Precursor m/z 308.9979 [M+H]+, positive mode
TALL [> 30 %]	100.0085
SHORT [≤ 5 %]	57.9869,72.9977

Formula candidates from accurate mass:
C18H3F3S (-0.4 ppm), C14H9ClO4S (-1.2 ppm), C10H7F3N2O2S2 (+1.7 ppm), C8H10ClN4O3PS (+2.1 ppm); 40 CHNOPSFCl formulas within 5 ppm
What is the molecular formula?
C10H7F3N2O2S2
What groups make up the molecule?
sulfonamide, benzene ring, thiazole, trifluoromethyl
Suggested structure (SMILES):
O=S(=O)(Nc1nccs1)c1cccc(C(F)(F)F)c1
MS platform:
Orbitrap ID-X
Which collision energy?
45% (normalized)
